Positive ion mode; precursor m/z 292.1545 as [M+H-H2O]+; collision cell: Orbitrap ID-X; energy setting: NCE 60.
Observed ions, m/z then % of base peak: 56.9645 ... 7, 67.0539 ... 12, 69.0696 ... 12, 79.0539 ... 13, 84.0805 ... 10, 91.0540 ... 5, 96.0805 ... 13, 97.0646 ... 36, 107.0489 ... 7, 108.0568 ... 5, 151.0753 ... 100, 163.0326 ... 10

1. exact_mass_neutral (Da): 309.1576
2. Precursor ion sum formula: C16H22NO4+
3. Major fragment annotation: 151.0753 C9H11O2+, 97.0646 C6H9O+, 96.0805 C6H10N+
4. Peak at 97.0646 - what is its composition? C6H9O+
5. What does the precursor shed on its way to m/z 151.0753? C7H11NO2
6. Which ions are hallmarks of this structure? 107.0489 = hydroxybenzyl; 91.0540 = benzyl/tropylium
7. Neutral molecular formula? C16H23NO5
8. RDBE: 6
9. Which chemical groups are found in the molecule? amide; alcohol; methoxy; benzene ring
10. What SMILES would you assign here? COc1ccc(CC(=O)NCC2(O)CCOCC2)cc1OC
